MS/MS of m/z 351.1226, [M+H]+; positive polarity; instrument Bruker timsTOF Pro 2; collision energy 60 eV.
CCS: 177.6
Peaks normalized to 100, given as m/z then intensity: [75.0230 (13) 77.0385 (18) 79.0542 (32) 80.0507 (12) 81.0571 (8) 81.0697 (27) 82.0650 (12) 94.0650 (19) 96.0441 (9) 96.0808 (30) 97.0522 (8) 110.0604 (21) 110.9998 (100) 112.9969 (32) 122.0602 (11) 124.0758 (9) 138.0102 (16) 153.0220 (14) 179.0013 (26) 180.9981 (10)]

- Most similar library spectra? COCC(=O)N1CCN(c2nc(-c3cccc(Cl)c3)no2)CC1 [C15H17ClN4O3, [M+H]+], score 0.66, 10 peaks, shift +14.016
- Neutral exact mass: 350.1146
- Top-ranked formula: C16H19ClN4O3
- Can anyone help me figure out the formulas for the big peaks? 179.0013 C8H4ClN2O+; 110.9998 C6H4Cl+; 110.0604 C6H8NO+; 96.0808 C6H10N+; 94.0650 C6H8N+; 81.0697 C6H9+; 79.0542 C6H7+; 77.0385 C6H5+
- Diagnostic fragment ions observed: 77.0385 = phenyl
- Notes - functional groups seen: amide, alcohol, benzene ring, piperidine, aryl chloride
- Inferred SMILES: CNC(=O)CC1(O)CCCN(c2nc(-c3cccc(Cl)c3)no2)C1
- What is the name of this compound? 2-{1-[3-(3-chlorophenyl)-1,2,4-oxadiazol-5-yl]-3-hydroxypiperidin-3-yl}-N-methylacetamide
